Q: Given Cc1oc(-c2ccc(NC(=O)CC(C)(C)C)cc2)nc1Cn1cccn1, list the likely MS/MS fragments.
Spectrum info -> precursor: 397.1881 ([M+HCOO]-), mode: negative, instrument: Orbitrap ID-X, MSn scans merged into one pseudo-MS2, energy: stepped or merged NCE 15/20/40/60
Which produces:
TALL (>30%): 67.030,283.144,351.181 | MEDIUM (5-30%): 44.998,116.050,117.045,185.071,214.123,215.118,253.108
